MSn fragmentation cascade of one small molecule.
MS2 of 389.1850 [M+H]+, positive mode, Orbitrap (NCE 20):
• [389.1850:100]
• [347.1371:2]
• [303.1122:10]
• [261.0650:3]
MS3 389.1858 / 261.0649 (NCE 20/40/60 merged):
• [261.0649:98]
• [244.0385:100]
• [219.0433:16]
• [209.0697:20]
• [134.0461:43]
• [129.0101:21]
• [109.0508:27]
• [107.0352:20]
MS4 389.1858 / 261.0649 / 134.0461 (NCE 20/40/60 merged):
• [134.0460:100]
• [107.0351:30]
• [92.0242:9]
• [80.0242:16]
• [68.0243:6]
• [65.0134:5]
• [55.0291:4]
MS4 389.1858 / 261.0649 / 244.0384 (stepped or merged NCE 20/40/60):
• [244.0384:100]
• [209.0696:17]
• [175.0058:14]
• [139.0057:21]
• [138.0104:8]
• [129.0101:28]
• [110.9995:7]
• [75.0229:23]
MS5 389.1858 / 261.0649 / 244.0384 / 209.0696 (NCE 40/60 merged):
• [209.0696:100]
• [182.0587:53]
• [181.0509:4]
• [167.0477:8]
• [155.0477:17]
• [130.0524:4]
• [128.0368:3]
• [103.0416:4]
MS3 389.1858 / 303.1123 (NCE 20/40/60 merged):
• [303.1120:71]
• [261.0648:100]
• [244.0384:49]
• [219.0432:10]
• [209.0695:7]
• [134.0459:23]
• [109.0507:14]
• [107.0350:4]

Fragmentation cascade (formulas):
C19H26ClN6O+, minus C8H16O gives C11H10ClN6+, minus H3N gives C11H7ClN5+, minus Cl gives C11H7N5+
C19H26ClN6O+, minus C5H10O gives C14H16ClN6+
1. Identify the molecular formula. C19H25ClN6O
2. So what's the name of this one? purvalanol A
3. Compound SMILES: CC(C)C(CO)Nc1nc(Nc2cccc(Cl)c2)c2ncn(C(C)C)c2n1
